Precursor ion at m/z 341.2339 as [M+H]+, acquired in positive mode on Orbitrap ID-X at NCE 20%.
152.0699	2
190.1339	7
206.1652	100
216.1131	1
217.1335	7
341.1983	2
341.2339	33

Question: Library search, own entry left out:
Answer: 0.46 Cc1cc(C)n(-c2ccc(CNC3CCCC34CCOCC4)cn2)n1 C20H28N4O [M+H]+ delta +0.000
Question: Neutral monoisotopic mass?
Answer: 340.2263
Question: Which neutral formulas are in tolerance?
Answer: C12H30ClFN8 (+0.1 ppm), C20H28N4O (+0.9 ppm), C12H32N6O3S (+2.8 ppm), C18H33N2O2P (-3.9 ppm), C15H28F4N4 (+4.7 ppm); 12 CHNOPSFCl formulas within 5 ppm
Question: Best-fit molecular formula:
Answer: C20H28N4O
Question: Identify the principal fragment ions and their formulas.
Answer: 217.1335 C13H17N2O+, 206.1652 C12H20N3+, 190.1339 C11H16N3+
Question: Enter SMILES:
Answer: CCC(C(=O)Nc1ccc(C)cc1)N1CCC(c2ccn(C)n2)CC1
